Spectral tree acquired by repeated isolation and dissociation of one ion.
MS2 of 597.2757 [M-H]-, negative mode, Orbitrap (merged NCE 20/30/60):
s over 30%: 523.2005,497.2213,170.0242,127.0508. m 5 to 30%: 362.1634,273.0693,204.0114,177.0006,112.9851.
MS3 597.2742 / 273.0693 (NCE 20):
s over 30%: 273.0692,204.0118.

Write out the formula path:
C31H41N4O6S-, minus C17H28N2O4 gives C14H13N2O2S-
{"formula": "C31H42N4O6S", "name": "cIAP1 ligand 1", "smiles": "CC(C(=O)NC(C(=O)N1CCCC1c1nc(C(=O)c2cccc(O)c2)cs1)C1CCCCC1)N(C)C(=O)OC(C)(C)C"}
